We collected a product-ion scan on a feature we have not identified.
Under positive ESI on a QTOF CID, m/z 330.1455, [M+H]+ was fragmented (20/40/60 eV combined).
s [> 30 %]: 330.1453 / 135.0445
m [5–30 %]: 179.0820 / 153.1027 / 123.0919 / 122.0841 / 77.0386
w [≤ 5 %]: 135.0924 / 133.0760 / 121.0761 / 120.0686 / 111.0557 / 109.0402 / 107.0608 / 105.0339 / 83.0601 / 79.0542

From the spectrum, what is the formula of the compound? C17H19N3O4. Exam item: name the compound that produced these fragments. (2R,3R)-N-[(1,3-dioxaindan-5-yl)methyl]-2-(1-methyl-1H-imidazol-2-yl)oxolane-3-carboxamide. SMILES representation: Cn1ccnc1C1OCCC1C(=O)NCc1ccc2c(c1)OCO2.
